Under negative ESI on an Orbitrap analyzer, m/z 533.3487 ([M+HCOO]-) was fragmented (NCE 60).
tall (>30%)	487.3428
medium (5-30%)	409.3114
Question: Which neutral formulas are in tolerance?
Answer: C30H48O5 (+0.7 ppm), C31H44N4O (-2.1 ppm), C24H49N4O4P (+2.8 ppm), C25H48F4O4 (+3.3 ppm), C28H53FOS2 (-3.5 ppm); 23 CHNOPSFCl formulas within 5 ppm
Question: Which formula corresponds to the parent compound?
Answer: C30H48O5
Question: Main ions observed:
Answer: 487.3428 C30H47O5-, 409.3114 C28H41O2-
Question: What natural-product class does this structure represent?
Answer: Terpenoids > Triterpenoids > Oleanane triterpenoids
Question: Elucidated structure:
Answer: CC1(C)CCC2(C(=O)O)CCC3(C)C(=CCC4C5(C)CC(O)C(O)C(C)(CO)C5CCC43C)C2C1
Question: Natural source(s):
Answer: Terminalia arjuna, Terminalia alata, Phytolacca dodecandra and 34 more
